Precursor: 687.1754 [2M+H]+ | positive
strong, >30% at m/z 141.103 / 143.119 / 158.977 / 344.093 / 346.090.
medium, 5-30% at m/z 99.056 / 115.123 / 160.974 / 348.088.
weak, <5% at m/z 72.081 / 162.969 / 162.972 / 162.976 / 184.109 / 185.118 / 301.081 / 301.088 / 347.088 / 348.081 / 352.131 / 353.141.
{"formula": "C15H19Cl2N3O2", "fragments": "158.977 C7H5Cl2+, 143.119 C7H15N2O+, 141.103 C7H13N2O+, 115.123 C6H15N2+, 99.056 C4H7N2O+", "rdbe": "7", "smiles": "CC(C)N1CCN(C(=O)NCc2ccc(Cl)c(Cl)c2)CC1=O", "name": "N-[(3,4-dichlorophenyl)methyl]-3-oxo-4-(propan-2-yl)piperazine-1-carboxamide", "instrument": "Bruker timsTOF Pro 2", "collision_energy": "20/40/60 eV combined", "ccs": "238.3"}
